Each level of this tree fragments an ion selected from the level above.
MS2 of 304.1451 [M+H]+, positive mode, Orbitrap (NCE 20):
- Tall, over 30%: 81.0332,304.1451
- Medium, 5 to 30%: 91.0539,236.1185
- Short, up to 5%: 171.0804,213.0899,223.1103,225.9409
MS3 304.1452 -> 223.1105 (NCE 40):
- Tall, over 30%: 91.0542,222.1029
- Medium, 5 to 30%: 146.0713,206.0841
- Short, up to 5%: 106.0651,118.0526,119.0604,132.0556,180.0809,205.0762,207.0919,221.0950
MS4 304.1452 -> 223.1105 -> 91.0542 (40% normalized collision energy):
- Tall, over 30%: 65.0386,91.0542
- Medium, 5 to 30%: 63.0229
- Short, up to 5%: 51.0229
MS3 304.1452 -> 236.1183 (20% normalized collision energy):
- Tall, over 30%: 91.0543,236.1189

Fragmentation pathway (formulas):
C19H18N3O+ -(C5H5O)-> C14H13N3+ -(C7H6N3)-> C7H7+
C19H18N3O+ -(C4H4O)-> C15H14N3+
1. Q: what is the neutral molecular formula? C19H17N3O
2. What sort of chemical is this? Organoheterocyclic compounds > Benzimidazoles
3. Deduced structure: c1ccc(Cn2c(NCc3ccco3)nc3ccccc32)cc1
